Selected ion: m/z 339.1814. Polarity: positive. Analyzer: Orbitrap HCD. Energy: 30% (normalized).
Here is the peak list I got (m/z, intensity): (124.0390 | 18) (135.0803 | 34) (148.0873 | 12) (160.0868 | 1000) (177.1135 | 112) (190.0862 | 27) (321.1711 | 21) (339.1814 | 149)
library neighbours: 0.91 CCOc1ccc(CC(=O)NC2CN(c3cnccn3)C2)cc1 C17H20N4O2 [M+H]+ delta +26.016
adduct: [M+H]+
neutral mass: 338.1743
candidate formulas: C19H22N4O2 (-0.5 ppm), C9H20F2N10O2 (+0.7 ppm), C18H26O6 (+3.5 ppm), C12H19FN10O (+4.1 ppm); 19 CHNOPSFCl formulas within 5 ppm
formula: C19H22N4O2
fragments: 177.1135 C9H13N4+; 160.0868 C9H10N3+; 135.0803 C9H11O+
smiles: c1ccc2nc(CCNC(=O)Cc3ccc(OCC)cc3)n(C)c2n1
name: 2-(4-ETHOXYPHENYL)-N-(2-{3-METHYL-3H-IMIDAZO[4,5-B]PYRIDIN-2-YL}ETHYL)ACETAMIDE
